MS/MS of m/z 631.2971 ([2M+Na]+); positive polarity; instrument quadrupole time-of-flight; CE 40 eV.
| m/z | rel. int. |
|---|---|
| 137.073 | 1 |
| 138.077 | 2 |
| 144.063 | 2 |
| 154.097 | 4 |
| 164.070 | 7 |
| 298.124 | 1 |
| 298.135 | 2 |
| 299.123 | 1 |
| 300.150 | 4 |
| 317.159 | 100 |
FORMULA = C15H20N4O3
RDBE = 8
SMILES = Cc1ocnc1C(=O)NCC1CCCOC1c1cnn(C)c1
